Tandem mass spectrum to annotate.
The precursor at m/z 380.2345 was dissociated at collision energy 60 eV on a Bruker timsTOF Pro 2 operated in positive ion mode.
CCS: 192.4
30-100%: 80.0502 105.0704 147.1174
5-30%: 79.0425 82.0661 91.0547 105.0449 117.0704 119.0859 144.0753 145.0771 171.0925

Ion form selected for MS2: [M+H]+. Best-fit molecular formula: C23H29N3O2. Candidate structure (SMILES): CC(C)c1ccc(C(C)NC(=O)C2CCN(C(=O)c3ccncc3)CC2)cc1.
